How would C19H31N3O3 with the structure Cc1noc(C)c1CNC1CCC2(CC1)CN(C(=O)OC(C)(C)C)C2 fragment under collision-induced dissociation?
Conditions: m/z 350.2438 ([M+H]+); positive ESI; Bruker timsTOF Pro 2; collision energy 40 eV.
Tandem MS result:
110.0607|100% [C6H8NO+];68.0504|44% [C4H6N+];185.1289|11% [C9H17N2O2+];168.1026|7% [C9H14NO2+]
124.1128|6% [C8H14N+];107.0864|5% [C8H11+];141.1393|4% [C8H17N2+];153.1391|3% [C9H17N2+]
79.0545|3% [C6H7+];95.0863|2% [C7H11+]
Ion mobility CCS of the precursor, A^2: 205.5
